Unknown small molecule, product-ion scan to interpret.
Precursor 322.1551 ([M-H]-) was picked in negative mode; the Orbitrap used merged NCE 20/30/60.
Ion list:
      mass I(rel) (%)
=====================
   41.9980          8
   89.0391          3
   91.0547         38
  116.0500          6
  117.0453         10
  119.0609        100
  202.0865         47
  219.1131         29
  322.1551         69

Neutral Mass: 323.1634
Precursor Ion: C19H20N3O2-
Fragments: 219.1131 C12H15N2O2-, 202.0865 C12H12NO2-, 119.0609 C7H7N2-
Diagnostic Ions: 41.9980 = cyanate
Formula: C19H21N3O2
Rdbe: 11
Groups: amide; benzene ring
Smiles: CC(C)C(NC(=O)c1ccccc1)C(=O)NN=Cc1ccccc1
